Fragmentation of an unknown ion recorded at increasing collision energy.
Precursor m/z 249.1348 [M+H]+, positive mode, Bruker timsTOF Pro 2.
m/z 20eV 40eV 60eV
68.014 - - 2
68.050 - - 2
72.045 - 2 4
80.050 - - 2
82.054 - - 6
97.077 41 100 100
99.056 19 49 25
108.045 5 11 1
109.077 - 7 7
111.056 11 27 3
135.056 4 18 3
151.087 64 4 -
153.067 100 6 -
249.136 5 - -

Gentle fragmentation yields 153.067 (C7H9N2O2+) as the main ion, while stronger fragmentation makes 97.077 (C5H9N2+) the main ion.
FRAGMENTS	153.067 C7H9N2O2+, 151.087 C8H11N2O+, 135.056 C7H7N2O+, 111.056 C5H7N2O+, 99.056 C4H7N2O+, 97.077 C5H9N2+
FORMULA	C12H16N4O2
SMILES	Cc1cc(C)n(CCC(=O)Nc2cc(C)on2)n1
